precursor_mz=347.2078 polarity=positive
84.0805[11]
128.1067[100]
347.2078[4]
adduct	[M+H]+
neutral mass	346.2005
formula	C18H26N4O3
fragments	128.1067 C7H14NO+, 84.0805 C5H10N+
smiles	CC(C)(C(=O)N1CCN(C(=O)c2ccccn2)CC1)N1CCOCC1
instrument	Orbitrap ID-X
collision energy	merged NCE 20/30/60
